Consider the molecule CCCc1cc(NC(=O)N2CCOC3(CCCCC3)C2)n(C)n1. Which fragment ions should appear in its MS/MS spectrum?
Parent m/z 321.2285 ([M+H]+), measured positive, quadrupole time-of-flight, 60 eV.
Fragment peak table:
83.0240	2
95.0860	5
96.0562	9
122.0353	14
124.0511	100
136.0511	6
137.0588	23
166.0980	63
